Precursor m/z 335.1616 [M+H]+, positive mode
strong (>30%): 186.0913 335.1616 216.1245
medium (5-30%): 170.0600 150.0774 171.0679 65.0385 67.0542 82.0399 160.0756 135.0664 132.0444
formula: C18H18N6O
fragments: 216.1245 C11H14N5+, 186.0913 C12H12NO+, 171.0679 C11H9NO+, 170.0600 C11H8NO+, 150.0774 C6H8N5+
smiles: C1CCC(c2nc3ccccc3o2)CN1c1nccn2c(C)nnc12
instrument: Orbitrap ID-X, MSn scans merged into one pseudo-MS2
collision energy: NCE 20/40/45/60 merged
